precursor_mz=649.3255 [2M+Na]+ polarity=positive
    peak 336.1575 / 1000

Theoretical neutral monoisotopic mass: 313.1678. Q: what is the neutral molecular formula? C19H23NO3. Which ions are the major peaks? 336.1575 C19H23NNaO3+. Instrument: Bruker timsTOF Pro 2. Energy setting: 40 eV. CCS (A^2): 258.4.
